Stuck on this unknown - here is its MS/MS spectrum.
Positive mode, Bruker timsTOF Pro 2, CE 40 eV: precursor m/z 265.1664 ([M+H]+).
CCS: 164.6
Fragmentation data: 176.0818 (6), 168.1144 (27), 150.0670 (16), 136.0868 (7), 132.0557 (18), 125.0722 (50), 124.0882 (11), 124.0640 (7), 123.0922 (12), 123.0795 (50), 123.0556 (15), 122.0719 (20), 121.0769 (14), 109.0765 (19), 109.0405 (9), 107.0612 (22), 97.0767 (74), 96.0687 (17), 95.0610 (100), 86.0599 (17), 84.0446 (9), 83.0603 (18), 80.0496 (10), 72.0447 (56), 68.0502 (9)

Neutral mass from [M+H]+: 265.1664 - 1.0073 = 264.1591 Da.
7 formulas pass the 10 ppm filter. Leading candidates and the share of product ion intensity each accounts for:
C13H20N4O2 +1.9 ppm, 100%
C10H21FN4O3 -2.4 ppm, 33%
C11H25N2O3P -4.4 ppm, 39%
C12H25ClN2O2 -5.0 ppm, 12%
C8H21ClN8 +5.1 ppm, 38%
Formula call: C13H20N4O2 | +1.9 ppm | RDBE 6
Diagnostic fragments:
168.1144 C8H14N3O+, loss of C5H7NO
125.0722 C6H9N2O+, loss of C7H12N2O
122.0719 C6H8N3+, loss of C7H13NO2
109.0765 C6H9N2+, loss of C7H12N2O2
107.0612 C6H7N2+, loss of C7H14N2O2
97.0767 C5H9N2+, loss of C8H12N2O2
95.0610 C5H7N2+, loss of C8H14N2O2
83.0603 C4H7N2+, loss of C9H14N2O2
72.0447 C3H6NO+, loss of C10H15N3O
Fragment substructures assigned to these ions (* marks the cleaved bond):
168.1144 *N1CCOC(c2ccnn2C)C1
109.0765 *CC(*)c1ccnn1C
107.0612 *CC(*)c1ccnn1C
97.0767 *C(*)c1ccnn1C
Formula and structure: C13H20N4O2; C=C(C)CNC(=O)N1CCOC(c2ccnn2C)C1
